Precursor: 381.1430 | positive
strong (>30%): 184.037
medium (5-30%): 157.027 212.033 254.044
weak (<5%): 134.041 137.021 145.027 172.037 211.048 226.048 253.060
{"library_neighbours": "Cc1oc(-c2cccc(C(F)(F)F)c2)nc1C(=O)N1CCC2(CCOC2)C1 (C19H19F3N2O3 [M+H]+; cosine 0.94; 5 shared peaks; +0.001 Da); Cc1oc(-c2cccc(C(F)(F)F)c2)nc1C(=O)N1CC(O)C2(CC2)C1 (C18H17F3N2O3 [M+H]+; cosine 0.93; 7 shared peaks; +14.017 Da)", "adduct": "[M+H]+", "neutral_mass": "380.1348", "formula": "C19H19F3N2O3", "fragments": "254.044 C12H7F3NO2+, 212.033 C10H5F3NO+, 184.037 C9H5F3N+", "groups": "amide; benzene ring; morpholine; trifluoromethyl", "smiles": "Cc1oc(-c2cccc(C(F)(F)F)c2)nc1C(=O)N1CCOC2(CCC2)C1", "instrument": "Bruker timsTOF Pro 2", "collision_energy": "60 eV", "ccs": "190.3"}
